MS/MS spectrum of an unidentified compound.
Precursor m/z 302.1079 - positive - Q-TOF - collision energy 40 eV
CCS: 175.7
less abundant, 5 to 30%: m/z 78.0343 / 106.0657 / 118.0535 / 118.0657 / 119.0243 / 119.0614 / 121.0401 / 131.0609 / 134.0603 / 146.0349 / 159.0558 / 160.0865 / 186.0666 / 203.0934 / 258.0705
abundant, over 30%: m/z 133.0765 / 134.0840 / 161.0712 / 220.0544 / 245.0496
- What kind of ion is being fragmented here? [M+H]+
- What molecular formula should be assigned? C14H15N5OS
- Functional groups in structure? amide, aniline nitrogen, pyridine
- Any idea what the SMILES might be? C(=O)(Nc1nnc(C2CC2)s1)c1ccc(NC2CC2)nc1
